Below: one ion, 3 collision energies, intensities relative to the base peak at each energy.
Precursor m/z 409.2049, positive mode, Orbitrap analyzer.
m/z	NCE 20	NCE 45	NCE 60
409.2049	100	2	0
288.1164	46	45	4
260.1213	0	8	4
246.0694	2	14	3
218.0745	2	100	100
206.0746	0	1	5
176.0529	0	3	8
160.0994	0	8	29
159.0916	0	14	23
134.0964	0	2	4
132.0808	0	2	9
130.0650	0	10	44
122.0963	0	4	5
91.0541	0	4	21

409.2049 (C23H29N4OS+) is most intense at low collision energy but is overtaken by 218.0745 (C11H12N3S+) at high collision energy.
- Ion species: [M+H]+
- Deduce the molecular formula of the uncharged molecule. C23H28N4OS
- Assigned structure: CCCn1c(CCc2ccccc2)nnc1SCC(=O)Nc1c(C)cccc1C
